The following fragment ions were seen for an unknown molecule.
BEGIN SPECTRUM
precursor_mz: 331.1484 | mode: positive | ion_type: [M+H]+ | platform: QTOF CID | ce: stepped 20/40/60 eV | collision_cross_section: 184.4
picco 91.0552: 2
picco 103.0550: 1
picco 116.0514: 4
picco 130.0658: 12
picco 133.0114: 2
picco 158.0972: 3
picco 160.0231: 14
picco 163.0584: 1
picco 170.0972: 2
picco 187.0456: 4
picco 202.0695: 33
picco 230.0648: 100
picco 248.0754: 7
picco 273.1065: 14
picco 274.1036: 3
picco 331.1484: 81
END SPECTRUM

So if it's [M+H]+, the molecule itself is 331.1484 - 1.0073 = 330.1411 Da.
Formula: C18H22N2O2S, +2.8 ppm, RDBE 9 (one of 59 candidates at 10 ppm).
Interpretation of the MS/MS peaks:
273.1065 C15H17N2OS+, loss of C3H6O
230.0648 C13H12NOS+, loss of C5H11NO
202.0695 C12H12NS+, loss of C6H11NO2
187.0456 C11H9NS+, loss of C7H14NO2
160.0231 C9H6NS+, loss of C9H17NO2
Matched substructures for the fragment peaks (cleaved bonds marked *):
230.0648 *C(=O)c1csc(-c2ccc(C(C)C)cc2)n1
202.0695 *c1csc(-c2ccc(C(C)C)cc2)n1
160.0231 *c1ccc(-c2nc(*)cs2)cc1
Record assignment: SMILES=CC1CN(C(=O)c2csc(-c3ccc(C(C)C)cc3)n2)CCO1; formula=C18H22N2O2S
